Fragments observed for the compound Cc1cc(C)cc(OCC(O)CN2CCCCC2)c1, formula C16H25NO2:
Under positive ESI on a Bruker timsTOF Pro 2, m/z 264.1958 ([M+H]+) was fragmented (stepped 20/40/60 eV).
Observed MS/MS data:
70.0655	4	C4H8N+
77.0388	4	C6H5+
79.0544	4	C6H7+
84.0809	9	C5H10N+
91.0543	3	C7H7+
96.0809	3	C6H10N+
98.0967	49	C6H12N+
103.0543	2	C8H7+
105.0700	8	C8H9+
110.0966	2	C7H12N+
124.1125	17	C8H14N+
126.1279	3	C8H16N+
133.1016	3	C10H13+
135.0810	3	C9H11O+
142.1230	14	C8H16NO+
161.0967	6	C11H13O+
264.1961	100	C16H26NO2+
Ion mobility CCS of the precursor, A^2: 167.2
